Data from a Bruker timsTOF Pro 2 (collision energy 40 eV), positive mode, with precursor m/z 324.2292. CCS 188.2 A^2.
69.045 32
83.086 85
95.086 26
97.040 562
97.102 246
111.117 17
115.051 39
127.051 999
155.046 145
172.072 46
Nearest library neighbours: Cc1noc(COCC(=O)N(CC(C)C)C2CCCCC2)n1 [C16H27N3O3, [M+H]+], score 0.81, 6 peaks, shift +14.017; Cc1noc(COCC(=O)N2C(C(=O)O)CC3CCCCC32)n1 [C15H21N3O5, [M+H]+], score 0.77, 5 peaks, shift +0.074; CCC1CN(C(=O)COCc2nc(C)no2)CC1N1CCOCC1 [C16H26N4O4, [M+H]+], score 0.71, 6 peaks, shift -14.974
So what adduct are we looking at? [M+H]+
Possible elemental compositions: C14H30FN3O4 (-0.3 ppm), C10H29N9OS (+1.1 ppm), C17H29N3O3 (+3.2 ppm), C12H30ClN7O (+5.8 ppm); 15 CHNOPSFCl formulas within 10 ppm
Formula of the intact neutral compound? C17H29N3O3
Top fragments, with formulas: 127.051 C5H7N2O2+; 97.102 C7H13+; 97.040 C4H5N2O+
SMILES: Cc1noc(COCC(=O)NC2CCCC(C(C)(C)C)CC2)n1
Title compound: N-(4-tert-butylcycloheptyl)-2-[(3-methyl-1,2,4-oxadiazol-5-yl)methoxy]acetamide
